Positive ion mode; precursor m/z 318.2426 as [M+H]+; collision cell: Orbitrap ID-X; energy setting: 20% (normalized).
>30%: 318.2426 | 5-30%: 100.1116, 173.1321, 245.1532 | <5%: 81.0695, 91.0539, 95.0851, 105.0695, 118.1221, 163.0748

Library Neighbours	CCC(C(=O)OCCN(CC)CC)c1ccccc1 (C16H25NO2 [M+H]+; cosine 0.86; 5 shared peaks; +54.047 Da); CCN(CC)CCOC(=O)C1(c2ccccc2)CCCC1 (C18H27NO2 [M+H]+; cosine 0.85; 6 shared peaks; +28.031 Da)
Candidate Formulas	C20H31NO2 (-0.5 ppm), C15H32ClN5 (+2.2 ppm), C13H28FN7O (+4.4 ppm); 5 CHNOPSFCl formulas within 5 ppm
Formula	C20H31NO2
Neutral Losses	C4H11N (diethylamine) to 245.1532
Diagnostic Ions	91.0539 = benzyl/tropylium
Smiles	CCN(CC)CCOC(=O)C(c1ccccc1)C1CCCCC1
Name	drofenine
